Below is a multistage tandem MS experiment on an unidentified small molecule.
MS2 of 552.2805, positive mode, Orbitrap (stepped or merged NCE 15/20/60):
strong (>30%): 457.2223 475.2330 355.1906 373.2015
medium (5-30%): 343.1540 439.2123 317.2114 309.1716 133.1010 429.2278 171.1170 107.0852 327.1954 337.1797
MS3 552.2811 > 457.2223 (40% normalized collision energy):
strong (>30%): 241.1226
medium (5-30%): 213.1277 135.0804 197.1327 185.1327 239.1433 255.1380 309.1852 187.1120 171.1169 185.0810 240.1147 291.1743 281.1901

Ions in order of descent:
C28H42NO10+ -(C2H9NO3)-> C26H33O7+
1. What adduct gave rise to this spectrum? [M+NH4]+
2. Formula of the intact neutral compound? C28H38O10
3. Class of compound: Lipids and lipid-like molecules > Steroids and steroid derivatives > Steroid lactones
4. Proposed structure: C=C1CC2C3(C)C(O)CC(=O)C(C)(C)C3C(O)C(OC(C)=O)C2(C)C2C(=O)OC(C)(C(=O)OC)C(=O)C12C
